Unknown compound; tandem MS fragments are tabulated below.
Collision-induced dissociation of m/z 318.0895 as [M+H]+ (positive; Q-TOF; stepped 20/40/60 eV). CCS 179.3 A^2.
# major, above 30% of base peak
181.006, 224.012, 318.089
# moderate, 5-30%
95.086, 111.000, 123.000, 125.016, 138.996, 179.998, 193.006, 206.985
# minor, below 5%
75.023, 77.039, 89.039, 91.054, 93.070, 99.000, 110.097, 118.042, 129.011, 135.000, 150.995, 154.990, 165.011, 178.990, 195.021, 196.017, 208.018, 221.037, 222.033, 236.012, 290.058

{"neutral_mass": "317.0819", "fragments": "224.012 C10H7ClNO3+, 181.006 C9H6ClO2+, 95.086 C7H11+", "diagnostic_ions": "125.016 = chlorobenzyl", "formula": "C17H16ClNO3", "groups": "amide; benzene ring; aryl chloride", "smiles": "O=C(NC(C1CC1)C1CC1)c1cc(=O)c2cc(Cl)ccc2o1"}
